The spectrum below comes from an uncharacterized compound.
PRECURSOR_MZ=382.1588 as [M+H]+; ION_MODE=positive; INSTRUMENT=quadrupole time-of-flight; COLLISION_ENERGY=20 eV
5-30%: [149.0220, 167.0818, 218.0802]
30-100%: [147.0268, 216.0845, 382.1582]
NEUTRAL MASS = 381.1511
FRAGMENTS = 216.0845 C13H14NS+; 167.0818 C8H11N2O2+; 147.0268 C9H7S+
FORMULA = C21H23N3O2S
RDBE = 12
GROUPS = amide, tertiary amine, benzene ring, pyridine, pyrrolidine, thiophene
SMILES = CC(=O)NCc1cc(OC2CCN(Cc3cc4ccccc4s3)C2)ccn1
